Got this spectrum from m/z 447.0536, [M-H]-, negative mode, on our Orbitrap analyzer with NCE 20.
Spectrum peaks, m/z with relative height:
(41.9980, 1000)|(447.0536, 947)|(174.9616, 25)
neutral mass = 448.0608
precursor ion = C19H16ClN4O5S-
fragments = 41.9980 CNO-
diagnostic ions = 41.9980 = cyanate
formula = C19H17ClN4O5S
rdbe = 13
groups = lactam, sulfonamide, benzene ring, aryl chloride
smiles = O=S(=O)(NCc1nc(-c2ccc3c(c2)N(CC)C(=O)CO3)no1)c1ccc(Cl)cc1
